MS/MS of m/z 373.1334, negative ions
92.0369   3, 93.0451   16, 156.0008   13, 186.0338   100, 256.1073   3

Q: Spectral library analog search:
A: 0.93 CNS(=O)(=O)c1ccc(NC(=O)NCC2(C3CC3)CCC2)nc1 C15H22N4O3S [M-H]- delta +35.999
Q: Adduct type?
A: [M-H]-
Q: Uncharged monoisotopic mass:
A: 374.1413
Q: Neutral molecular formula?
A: C18H22N4O3S
Q: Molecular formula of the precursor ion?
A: C18H21N4O3S-
Q: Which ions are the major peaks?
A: 186.0338 C6H8N3O2S-; 156.0008 C5H4N2O2S-; 93.0451 C5H5N2-
Q: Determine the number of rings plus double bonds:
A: 10
Q: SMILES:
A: CNS(=O)(=O)c1ccc(NC(=O)NC2(c3ccccc3)CCCC2)nc1
Q: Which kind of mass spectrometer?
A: Bruker timsTOF Pro 2
Q: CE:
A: 40 eV
Q: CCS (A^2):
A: 205.7
